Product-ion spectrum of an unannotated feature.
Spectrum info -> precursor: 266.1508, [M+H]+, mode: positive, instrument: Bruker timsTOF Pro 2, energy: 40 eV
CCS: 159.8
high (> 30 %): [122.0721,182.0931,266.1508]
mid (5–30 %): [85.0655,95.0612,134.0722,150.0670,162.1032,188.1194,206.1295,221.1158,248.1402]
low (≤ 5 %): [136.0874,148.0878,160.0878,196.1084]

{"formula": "C13H19N3O3", "smiles": "COC(=O)C1CCn2c(nnc2C2CCCCO2)C1"}
